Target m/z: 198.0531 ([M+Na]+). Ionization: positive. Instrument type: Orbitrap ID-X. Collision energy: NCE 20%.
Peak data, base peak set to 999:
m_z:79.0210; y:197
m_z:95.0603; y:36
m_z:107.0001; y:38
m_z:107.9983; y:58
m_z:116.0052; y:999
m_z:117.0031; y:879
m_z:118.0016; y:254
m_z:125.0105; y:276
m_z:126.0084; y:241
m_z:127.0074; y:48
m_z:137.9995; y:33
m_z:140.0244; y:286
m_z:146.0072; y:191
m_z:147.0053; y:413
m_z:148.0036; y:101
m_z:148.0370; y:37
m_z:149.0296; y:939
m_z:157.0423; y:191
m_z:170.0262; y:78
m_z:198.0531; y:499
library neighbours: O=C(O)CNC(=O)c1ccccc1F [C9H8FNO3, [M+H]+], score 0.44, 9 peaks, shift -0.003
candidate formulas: C10H9NO2 (+3.1 ppm), C7H10FNO3 (-3.4 ppm)
formula: C10H9NO2
precursor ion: C10H9NNaO2+
rdbe: 7
class: Isoquinolones and derivatives
name: 4-methoxy-2h-isoquinolin-1-one
smiles: COc1c[nH]c(=O)c2ccccc12
